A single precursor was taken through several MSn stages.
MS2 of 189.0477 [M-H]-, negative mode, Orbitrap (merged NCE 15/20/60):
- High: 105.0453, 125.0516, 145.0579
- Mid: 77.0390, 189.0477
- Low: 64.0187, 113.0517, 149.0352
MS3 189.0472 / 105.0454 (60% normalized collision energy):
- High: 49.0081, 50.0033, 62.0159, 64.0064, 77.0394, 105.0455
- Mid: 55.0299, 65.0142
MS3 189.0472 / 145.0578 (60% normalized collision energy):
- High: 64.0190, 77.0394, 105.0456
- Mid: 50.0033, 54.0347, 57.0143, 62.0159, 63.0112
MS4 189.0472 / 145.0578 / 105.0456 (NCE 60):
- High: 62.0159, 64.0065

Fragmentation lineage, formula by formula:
C7H7F2N2O2-, minus CH2F2O2 gives C6H5N2-
C7H7F2N2O2-, minus CO2 gives C6H7F2N2-, minus F2H2 gives C6H5N2-
FORMULA: C7H8F2N2O2
SMILES: Cc1cc(C(F)F)n(CC(=O)O)n1
